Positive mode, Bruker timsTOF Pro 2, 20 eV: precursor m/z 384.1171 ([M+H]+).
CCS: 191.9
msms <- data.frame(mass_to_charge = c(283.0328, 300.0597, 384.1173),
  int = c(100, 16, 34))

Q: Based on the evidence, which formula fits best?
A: C17H16F3N3O4
Q: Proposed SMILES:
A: O=C(NC1CCOCC1)c1ccc(-n2ncc(C(=O)O)c2C(F)(F)F)cc1
